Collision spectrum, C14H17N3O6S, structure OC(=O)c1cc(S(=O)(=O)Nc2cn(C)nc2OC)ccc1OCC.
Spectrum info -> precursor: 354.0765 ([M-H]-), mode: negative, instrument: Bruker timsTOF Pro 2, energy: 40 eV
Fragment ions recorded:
```text
139.9936 / 100.0;
141.0015 / 44.7;
108.0217 / 42.1;
155.9886 / 34.1;
251.0362 / 16.2;
92.0264 / 15.8;
76.0318 / 13.9;
121.0300 / 13.1;
185.0277 / 8.2;
282.0551 / 8.1;
168.9966 / 7.7;
93.0343 / 5.6
```
Collision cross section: 181.8
